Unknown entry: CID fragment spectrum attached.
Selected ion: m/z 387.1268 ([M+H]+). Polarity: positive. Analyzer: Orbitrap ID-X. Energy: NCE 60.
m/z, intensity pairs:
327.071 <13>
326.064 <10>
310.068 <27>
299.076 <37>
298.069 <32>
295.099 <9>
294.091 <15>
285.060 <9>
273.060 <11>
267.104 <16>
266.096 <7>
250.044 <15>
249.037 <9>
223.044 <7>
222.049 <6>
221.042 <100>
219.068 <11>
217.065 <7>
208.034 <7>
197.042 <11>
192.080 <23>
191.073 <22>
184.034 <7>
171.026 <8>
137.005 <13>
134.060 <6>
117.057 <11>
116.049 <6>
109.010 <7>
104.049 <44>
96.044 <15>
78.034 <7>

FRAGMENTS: 250.044 C14H8N3S+; 137.005 C7H5OS+; 117.057 C8H7N+; 109.010 C6H5S+; 104.049 C7H6N+
FORMULA: C22H18N4OS
GROUPS: amide, benzene ring, pyridine, pyrazole
SMILES: CNC(=O)c1ccccc1Sc1ccc2c(C=Cc3ccccn3)n[nH]c2c1
NAME: Axitinib
